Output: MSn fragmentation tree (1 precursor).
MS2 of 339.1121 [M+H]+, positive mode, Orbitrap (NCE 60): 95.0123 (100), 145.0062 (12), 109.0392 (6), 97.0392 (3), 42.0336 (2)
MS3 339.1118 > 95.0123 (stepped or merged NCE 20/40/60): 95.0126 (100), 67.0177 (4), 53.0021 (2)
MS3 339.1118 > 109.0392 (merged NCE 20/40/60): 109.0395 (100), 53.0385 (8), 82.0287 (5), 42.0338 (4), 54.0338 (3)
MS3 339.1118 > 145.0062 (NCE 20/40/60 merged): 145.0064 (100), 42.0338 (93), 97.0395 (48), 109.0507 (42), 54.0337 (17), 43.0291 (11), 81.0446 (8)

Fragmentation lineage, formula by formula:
C14H19N4O4S+ -(C9H16N4O2S)-> C5H3O2+
C14H19N4O4S+ -(C10H14N2O2)-> C4H5N2O2S+
{"formula": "C14H18N4O4S", "smiles": "Cn1cc(S(=O)(=O)N2CCCN(C(=O)c3ccco3)CC2)cn1"}
